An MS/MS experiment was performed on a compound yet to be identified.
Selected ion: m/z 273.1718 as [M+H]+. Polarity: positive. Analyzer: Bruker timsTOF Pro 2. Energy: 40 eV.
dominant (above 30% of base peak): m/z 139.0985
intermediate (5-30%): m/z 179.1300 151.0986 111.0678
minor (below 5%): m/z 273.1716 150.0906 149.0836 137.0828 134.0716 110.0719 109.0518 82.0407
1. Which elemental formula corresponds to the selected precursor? C15H21N4O+
2. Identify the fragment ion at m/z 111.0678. C4H7N4+
3. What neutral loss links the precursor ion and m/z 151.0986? C8H10O
4. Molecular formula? C15H20N4O
5. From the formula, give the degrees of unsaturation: 8
6. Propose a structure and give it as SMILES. CCn1c(C)nnc1N1CCC(Oc2ccccc2)C1
